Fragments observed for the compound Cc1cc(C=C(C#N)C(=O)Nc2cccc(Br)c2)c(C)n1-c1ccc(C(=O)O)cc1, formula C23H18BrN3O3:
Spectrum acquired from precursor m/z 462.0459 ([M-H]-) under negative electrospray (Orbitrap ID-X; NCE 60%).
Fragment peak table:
|Product m/z|RA|label|
|---:|---:|---:|
|78.9184|100|Br-|
|145.0767|17|C9H9N2-|
|342.0232|4|C16H13BrN3O-|
